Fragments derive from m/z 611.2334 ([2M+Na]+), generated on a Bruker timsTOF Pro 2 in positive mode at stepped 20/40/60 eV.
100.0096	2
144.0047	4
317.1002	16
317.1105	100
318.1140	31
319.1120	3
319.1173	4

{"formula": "C14H18N2O5"}
